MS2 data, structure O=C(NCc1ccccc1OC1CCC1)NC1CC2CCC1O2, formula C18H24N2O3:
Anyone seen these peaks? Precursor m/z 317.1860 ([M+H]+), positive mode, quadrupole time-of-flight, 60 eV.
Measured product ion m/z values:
s above 30% of base peak:
77.039 [C6H5+]	79.054 [C6H7+]	91.055 [C7H7+]	105.070 [C8H9+]	107.049 [C7H7O+]
m 5-30%:
96.081 [C6H10N+]	97.065 [C6H9O+]	103.055 [C8H7+]	114.092 [C6H12NO+]	119.049 [C8H7O+]	121.065 [C8H9O+]	131.049 [C9H7O+]	132.057 [C9H8O+]	133.065 [C9H9O+]	145.065 [C10H9O+]	146.072 [C10H10O+]
Ion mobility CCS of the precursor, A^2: 174.9
